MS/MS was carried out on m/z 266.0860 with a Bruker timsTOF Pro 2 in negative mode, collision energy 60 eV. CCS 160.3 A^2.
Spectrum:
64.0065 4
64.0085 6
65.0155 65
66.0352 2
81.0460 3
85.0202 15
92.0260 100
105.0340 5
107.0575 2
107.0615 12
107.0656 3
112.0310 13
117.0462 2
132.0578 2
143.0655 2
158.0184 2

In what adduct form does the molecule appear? [M-H]-. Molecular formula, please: C11H11F2N5O. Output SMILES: O=C(Nc1cnn(C(F)F)c1)c1cc(C2CC2)[nH]n1. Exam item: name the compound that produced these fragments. 5-cyclopropyl-N-[1-(difluoromethyl)-1H-pyrazol-4-yl]-1H-pyrazole-3-carboxamide.
